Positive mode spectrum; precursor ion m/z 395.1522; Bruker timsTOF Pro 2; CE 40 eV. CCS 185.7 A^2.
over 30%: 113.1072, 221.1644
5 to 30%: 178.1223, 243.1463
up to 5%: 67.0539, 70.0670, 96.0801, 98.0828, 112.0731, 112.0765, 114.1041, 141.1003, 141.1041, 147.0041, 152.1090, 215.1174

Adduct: [M+Na]+
Formula: C19H24N4O2S
Smiles: s1cccc1-c1noc(C(C)N2CCN(C(=O)CC3C=CCC3)CC2)n1
